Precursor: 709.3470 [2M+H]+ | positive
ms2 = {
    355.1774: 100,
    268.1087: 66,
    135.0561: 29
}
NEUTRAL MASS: 354.1692
FORMULA: C19H22N4O3
FRAGMENTS: 355.1774 C19H23N4O3+; 268.1087 C15H14N3O2+; 135.0561 C7H7N2O+
RDBE: 11
NAME: N-[4-methyl-3-(morpholine-4-carbonyl)phenyl]-4H,5H,6H-pyrrolo[1,2-b]pyrazole-2-carboxamide
SMILES: Cc1ccc(NC(=O)c2cc3n(n2)CCC3)cc1C(=O)N1CCOCC1
INSTRUMENT: Bruker timsTOF Pro 2
COLLISION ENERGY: 40 eV
CCS: 267.9
